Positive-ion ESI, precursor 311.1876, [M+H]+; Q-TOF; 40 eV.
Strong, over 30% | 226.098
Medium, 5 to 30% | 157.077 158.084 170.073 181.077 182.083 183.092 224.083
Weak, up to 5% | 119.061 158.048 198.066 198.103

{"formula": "C18H22N4O", "smiles": "CCN(C(=O)Nc1c2c(nn1-c1ccccc1)CCC2)C1CC1"}
